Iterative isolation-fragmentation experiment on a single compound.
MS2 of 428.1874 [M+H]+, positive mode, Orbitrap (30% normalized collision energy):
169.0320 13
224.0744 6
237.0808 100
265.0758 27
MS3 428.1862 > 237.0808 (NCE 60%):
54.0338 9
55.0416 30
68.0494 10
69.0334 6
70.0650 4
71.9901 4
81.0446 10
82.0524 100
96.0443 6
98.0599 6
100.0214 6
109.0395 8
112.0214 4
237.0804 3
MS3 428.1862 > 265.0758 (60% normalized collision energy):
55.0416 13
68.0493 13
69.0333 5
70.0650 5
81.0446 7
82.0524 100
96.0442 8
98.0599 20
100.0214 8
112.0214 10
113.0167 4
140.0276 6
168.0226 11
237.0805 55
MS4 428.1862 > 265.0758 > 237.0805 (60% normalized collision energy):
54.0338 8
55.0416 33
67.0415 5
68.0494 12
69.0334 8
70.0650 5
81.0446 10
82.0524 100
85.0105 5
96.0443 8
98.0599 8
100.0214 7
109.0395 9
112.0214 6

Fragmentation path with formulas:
C20H26N7O2S+ -(C10H13N3O)-> C10H13N4OS+
Formula	C20H25N7O2S
Smiles	O=C(C1CCCN1c1nnc(N2CCCC2=O)s1)N1CCN(c2ccccn2)CC1
